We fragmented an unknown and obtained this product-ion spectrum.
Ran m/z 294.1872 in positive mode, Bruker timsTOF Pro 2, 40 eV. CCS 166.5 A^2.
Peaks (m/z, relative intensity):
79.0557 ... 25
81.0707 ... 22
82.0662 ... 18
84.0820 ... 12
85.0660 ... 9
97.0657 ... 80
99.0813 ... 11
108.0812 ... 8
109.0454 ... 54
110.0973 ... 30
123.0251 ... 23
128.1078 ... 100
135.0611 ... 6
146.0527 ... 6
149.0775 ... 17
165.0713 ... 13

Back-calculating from [M+H]+, 294.1872 - 1.0073 yields a neutral mass of 293.1799 Da.
Accurate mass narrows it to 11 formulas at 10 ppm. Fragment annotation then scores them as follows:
C17H24FNO2 +2.8 ppm, 97%
C17H27NOS -4.8 ppm, 73%
C20H23NO +6.7 ppm, 76%
C10H21F2N7O +8.0 ppm, 77%
The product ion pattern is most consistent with C17H24FNO2 (mass error +2.8 ppm, RDBE 6).
With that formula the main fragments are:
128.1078 C7H14NO+, loss of C10H11FO
123.0251 C7H4FO+, loss of C10H21NO
110.0973 C7H12N+, loss of C10H13FO2
109.0454 C7H6F+, loss of C10H19NO2; fluorobenzyl
97.0657 C6H9O+, loss of C11H16FNO
82.0662 C5H8N+, loss of C12H17FO2
81.0707 C6H9+, loss of C11H16FNO2
Record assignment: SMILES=CC(NCC1CCOC1c1ccc(F)cc1)C1CCOC1; formula=C17H24FNO2
